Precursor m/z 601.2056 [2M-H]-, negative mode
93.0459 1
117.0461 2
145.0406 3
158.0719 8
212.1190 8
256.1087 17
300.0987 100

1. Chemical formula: C15H15N3O4
2. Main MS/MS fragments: 300.0987 C15H14N3O4-, 256.1087 C14H14N3O2-, 212.1190 C13H14N3-, 158.0719 C9H8N3-
3. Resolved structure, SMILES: O=C(O)C1CCCN(C(=O)c2cnc3ccccn3c2=O)C1
4. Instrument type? Bruker timsTOF Pro 2
5. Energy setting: 20/40/60 eV combined
6. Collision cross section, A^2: 226.1
